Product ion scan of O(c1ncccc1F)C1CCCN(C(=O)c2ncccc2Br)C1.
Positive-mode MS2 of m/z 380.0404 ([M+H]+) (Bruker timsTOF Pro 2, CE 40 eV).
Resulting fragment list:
110.061 5
155.945 75 C5H3BrN+
173.956 6
183.940 100 C6H3BrNO+
212.966 21 C7H6BrN2O+
267.013 29 C11H12BrN2O+
Collision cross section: 169.9
